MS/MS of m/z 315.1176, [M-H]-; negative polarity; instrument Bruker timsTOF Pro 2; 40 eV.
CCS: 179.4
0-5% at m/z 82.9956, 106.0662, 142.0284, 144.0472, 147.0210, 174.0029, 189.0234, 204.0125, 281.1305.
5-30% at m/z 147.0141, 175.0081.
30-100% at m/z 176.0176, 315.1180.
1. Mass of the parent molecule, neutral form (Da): 316.1245
2. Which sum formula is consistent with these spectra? C17H20N2O2S
3. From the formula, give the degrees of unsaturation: 9
4. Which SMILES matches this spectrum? CCC1CCCCN1C(=O)c1ccc(-c2cccs2)[nH]c1=O
